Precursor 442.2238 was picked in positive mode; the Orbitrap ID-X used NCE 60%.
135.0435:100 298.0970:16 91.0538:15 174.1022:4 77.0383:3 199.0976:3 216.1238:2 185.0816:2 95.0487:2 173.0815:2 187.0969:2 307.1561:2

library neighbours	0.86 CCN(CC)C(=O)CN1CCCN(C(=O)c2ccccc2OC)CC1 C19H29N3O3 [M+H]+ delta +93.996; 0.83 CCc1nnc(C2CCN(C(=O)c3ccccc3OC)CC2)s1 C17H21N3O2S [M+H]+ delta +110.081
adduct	[M+H]+
candidate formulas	C26H27N5O2 (+0.1 ppm), C15H32FN7O5S (-1.0 ppm), C23H36FNO2S2 (-1.4 ppm), C12H30F3N7O7 (+1.5 ppm), C16H33FN5O6P (+2.9 ppm); 52 CHNOPSFCl formulas within 5 ppm
formula	C26H27N5O2
fragments	174.1022 C10H12N3+; 135.0435 C8H7O2+; 91.0538 C7H7+
diagnostic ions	135.0435 = methylenedioxybenzyl or methoxybenzoyl, 91.0538 = benzyl/tropylium, 77.0383 = phenyl
smiles	COc1ccccc1C(=O)N1CCCC2(C1)Nc1cccnc1N=C2NCc1ccccc1
